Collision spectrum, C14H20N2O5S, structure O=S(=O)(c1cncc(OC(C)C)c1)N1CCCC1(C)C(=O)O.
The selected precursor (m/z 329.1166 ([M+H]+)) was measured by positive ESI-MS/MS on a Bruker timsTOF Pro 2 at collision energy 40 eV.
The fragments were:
strong (>30%): 128.0715 [C6H10NO2+] 82.0659 [C5H8N+] 287.0709 [C11H15N2O5S+] 96.0452 [C5H6NO+]
medium (5-30%): 160.0073 [C5H6NO3S+] 259.0755 [C10H15N2O4S+] 112.0399 [C5H6NO2+] 241.0653 [C10H13N2O3S+] 175.0181 95.0373 [C5H5NO+] 84.0814 [C5H10N+] 85.0655 [C5H9O+] 94.0297 [C5H4NO+]
weak (<5%): 111.0322 [C5H5NO2+] 112.0763 [C6H10NO+] 100.0762 [C5H10NO+]
CCS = 173.9
